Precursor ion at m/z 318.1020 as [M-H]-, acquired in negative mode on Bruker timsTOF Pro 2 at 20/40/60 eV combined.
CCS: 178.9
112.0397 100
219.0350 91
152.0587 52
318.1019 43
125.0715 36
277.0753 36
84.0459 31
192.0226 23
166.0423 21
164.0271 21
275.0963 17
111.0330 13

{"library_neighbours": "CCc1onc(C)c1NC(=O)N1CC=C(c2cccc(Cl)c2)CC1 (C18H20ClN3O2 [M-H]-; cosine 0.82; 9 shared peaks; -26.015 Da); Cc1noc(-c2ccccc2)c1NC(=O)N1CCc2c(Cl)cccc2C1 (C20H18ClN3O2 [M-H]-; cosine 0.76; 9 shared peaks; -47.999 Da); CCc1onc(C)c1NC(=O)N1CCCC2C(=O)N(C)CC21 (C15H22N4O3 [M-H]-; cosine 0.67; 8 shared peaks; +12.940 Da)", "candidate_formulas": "C9H18ClN9S (-0.5 ppm), C16H18ClN3O2 (+1.6 ppm), C14H14FN5O3 (+3.8 ppm), C14H22FNO2S2 (+5.3 ppm), C9H12F3N9O (-7.6 ppm); 54 CHNOPSFCl formulas within 10 ppm", "formula": "C16H18ClN3O2", "fragments": "277.0753 C14H14ClN2O2-, 192.0226 C10H7ClNO-, 166.0423 C9H9ClN-, 125.0715 C6H9N2O-, 84.0459 C4H6NO-", "neutral_losses": "C2H3N (acetonitrile) to 277.0753", "smiles": "CCc1onc(C)c1NC(=O)N1CCc2cc(Cl)ccc2C1"}
